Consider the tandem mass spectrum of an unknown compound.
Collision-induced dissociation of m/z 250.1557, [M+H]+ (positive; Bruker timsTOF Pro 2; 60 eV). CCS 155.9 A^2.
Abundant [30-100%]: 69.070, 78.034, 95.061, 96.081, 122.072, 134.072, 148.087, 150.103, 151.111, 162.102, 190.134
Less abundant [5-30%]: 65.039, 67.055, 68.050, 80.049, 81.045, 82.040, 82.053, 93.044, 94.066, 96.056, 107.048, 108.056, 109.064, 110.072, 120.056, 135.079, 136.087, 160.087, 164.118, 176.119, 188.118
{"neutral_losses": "C4H8O2 (C4H8O2) to 162.102", "formula": "C13H19N3O2", "groups": "ester; methoxy", "smiles": "n1nc2n(c1C1CCCC1)CC(C(=O)OC)CC2"}
